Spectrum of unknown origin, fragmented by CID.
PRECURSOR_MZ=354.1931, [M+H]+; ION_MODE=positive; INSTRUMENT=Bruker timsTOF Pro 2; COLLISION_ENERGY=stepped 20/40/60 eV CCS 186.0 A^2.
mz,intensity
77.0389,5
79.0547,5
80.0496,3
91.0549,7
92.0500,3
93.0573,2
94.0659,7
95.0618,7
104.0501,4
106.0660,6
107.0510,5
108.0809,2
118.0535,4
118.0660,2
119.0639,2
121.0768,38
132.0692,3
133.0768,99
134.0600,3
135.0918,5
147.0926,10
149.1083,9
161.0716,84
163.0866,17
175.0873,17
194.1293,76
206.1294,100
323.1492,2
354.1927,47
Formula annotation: C19H23N5O2
Give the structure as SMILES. Cc1ccc2oc(NCC3CCC(=O)N(C)C3c3cnn(C)c3)nc2c1
